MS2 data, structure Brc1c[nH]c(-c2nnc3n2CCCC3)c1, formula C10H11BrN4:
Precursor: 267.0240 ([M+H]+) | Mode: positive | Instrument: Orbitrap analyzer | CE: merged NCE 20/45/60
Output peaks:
(92.037, 74), (93.045, 68), (95.060, 32), (97.076, 142), (147.066, 65), (148.074, 48), (160.074, 67), (161.082, 38), (173.082, 60), (187.098, 515), (188.106, 514), (267.024, 999)
